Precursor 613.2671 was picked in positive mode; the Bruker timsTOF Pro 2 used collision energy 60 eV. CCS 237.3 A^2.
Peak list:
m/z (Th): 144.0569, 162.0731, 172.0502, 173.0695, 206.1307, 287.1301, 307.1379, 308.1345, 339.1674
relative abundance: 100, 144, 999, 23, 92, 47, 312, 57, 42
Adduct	[2M+H]+
Formula	C15H16F2N4O
Smiles	CC1CN(C(=O)c2cccc(-c3ncn[nH]3)c2)CCC1(F)F
